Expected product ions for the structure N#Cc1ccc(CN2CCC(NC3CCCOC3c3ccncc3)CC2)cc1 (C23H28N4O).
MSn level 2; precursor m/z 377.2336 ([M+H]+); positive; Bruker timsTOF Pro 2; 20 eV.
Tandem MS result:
162.0923, 0.05
171.0924, 0.23
197.1082, 1.00
199.1233, 0.07
219.1504, 0.06
233.1667, 0.04
377.2342, 0.34
